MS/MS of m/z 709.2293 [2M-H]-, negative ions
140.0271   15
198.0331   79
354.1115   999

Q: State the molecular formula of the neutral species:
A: C17H22ClNO5
Q: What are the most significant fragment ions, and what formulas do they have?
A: 354.1115 C17H21ClNO5-; 198.0331 C9H9ClNO2-
Q: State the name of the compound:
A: 3-[2-(4-chloro-3-methylphenoxy)acetamido]-2-(oxan-4-yl)propanoic acid
Q: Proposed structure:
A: Cc1cc(OCC(=O)NCC(C(=O)O)C2CCOCC2)ccc1Cl
Q: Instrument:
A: Bruker timsTOF Pro 2
Q: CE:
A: 40 eV
Q: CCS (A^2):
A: 256.0
